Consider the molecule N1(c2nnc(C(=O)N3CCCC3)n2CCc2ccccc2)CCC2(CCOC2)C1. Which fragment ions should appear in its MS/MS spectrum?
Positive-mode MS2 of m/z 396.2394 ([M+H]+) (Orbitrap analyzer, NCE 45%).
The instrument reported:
72.0806  0.101 C4H10N+,
79.0541  0.036 C6H7+,
103.0541  0.025 C8H7+,
105.0698  1.000 C8H9+,
194.1038  0.151 C8H12N5O+,
292.1771  0.886 C14H22N5O2+
